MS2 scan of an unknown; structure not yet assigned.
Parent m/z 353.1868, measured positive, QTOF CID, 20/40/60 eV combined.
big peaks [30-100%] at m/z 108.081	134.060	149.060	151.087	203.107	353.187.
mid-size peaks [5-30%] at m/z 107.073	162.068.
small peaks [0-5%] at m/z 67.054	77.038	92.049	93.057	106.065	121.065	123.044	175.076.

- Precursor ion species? [M+H]+
- What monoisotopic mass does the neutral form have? 352.1787
- Anyone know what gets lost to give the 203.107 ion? C8H10N2O
- What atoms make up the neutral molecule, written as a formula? C21H24N2O3
- Equivalents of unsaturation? 11
- Structure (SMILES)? n1ccc(CC(=O)NC2(c3ccc4c(c3)OCCO4)CCCC2)c(C)c1
- Putative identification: N-[1-(2,3-dihydro-1,4-benzodioxin-6-yl)cyclopentyl]-2-(3-methylpyridin-4-yl)acetamide
